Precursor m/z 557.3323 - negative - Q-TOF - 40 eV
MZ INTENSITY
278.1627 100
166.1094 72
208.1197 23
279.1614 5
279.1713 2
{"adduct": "[2M-H]-", "neutral_mass": "279.1695", "formula": "C13H21N5O2", "precursor_ion": "C26H41N10O4-", "fragments": "278.1627 C13H20N5O2-; 208.1197 C9H14N5O-; 166.1094 C7H12N5-", "groups": "amide, alcohol, piperidine", "smiles": "O=C(CC1(O)CCC1)N1CCCCC1Cc1nn[nH]n1"}
